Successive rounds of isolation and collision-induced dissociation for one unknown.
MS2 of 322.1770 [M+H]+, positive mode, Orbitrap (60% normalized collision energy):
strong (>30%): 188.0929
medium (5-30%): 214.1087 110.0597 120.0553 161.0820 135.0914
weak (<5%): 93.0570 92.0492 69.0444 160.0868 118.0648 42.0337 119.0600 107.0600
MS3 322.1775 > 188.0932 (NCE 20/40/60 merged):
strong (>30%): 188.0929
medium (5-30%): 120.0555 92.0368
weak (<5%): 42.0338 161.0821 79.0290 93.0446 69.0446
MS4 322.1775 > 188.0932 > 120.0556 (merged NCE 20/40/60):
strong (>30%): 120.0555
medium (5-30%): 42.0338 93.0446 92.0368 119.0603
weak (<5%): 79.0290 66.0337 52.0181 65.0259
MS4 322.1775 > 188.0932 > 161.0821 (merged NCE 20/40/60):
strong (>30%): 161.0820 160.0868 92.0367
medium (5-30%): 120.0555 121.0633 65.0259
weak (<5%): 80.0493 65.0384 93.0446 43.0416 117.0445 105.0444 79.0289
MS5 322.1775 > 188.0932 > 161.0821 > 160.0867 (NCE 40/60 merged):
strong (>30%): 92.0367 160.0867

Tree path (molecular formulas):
C17H20N7+ -(C8H10N2)-> C9H10N5+ -(C3H4N2)-> C6H6N3+
C17H20N7+ -(C8H10N2)-> C9H10N5+ -(CHN)-> C8H9N4+
FORMULA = C17H19N7
SMILES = n1cccn1-c1ccc(N2CCN(Cc3ccccn3)CC2)nn1
